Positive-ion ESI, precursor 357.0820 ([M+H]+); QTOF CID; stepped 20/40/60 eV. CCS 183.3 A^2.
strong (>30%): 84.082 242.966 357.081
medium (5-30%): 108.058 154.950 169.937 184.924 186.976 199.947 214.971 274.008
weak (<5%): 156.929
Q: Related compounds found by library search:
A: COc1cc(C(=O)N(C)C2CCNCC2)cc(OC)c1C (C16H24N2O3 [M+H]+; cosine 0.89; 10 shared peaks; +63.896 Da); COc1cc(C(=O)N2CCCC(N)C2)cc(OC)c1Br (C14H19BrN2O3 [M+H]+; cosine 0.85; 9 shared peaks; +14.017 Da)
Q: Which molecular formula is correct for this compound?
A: C15H21BrN2O3
Q: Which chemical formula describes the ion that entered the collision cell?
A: C15H22BrN2O3+
Q: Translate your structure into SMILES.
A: c1(OC)cc(C(=O)N(C)C2CCNCC2)cc(OC)c1Br
